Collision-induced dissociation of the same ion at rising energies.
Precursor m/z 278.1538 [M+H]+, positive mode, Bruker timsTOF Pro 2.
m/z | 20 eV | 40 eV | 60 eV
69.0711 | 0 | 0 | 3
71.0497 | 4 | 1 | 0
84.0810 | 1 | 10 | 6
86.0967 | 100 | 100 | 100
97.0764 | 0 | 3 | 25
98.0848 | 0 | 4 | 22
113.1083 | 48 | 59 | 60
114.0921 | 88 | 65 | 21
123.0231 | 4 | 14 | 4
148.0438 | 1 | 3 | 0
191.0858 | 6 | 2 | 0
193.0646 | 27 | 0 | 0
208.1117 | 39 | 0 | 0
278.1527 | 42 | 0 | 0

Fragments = 208.1117 C7H18N3O2S+, 193.0646 C6H13N2O3S+, 114.0921 C6H12NO+, 113.1083 C6H13N2+, 98.0848 C5H10N2+, 97.0764 C5H9N2+, 86.0967 C5H12N+
Formula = C11H23N3O3S
Smiles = CC(C)C(=O)NCCNS(=O)(=O)N1CCCCC1
